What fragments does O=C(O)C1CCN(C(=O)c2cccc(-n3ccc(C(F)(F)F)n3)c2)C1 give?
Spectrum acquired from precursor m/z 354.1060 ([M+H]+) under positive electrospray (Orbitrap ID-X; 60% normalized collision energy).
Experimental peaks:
m/z       intensité
134.0597  0.14
142.0523  0.15
149.0706  0.13
184.0367  0.15
191.0413  0.82
211.0476  1.00
229.0583  0.22
239.0426  0.40
